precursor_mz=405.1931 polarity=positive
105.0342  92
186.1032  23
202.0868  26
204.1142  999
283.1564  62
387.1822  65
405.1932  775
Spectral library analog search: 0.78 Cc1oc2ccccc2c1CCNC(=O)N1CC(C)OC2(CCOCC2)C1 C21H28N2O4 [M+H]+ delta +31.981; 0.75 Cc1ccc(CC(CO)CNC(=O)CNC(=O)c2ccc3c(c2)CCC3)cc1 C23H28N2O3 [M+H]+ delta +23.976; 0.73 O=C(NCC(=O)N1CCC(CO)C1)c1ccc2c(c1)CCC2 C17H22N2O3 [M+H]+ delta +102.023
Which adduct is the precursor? [M+H]+
If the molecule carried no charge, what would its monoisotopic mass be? 404.1848
What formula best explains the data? C23H24N4O3
Determine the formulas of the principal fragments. 387.1822 C23H23N4O2+, 204.1142 C11H14N3O+, 105.0342 C7H5O+
Annotated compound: N-{2-[5-(1-benzyl-2-oxopyrrolidin-3-yl)-1,2,4-oxadiazol-3-yl]propyl}benzamide
Q: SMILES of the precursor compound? CC(CNC(=O)c1ccccc1)c1noc(C2CCN(Cc3ccccc3)C2=O)n1
Which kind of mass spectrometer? Bruker timsTOF Pro 2
CE: 20 eV
CCS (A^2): 191.8
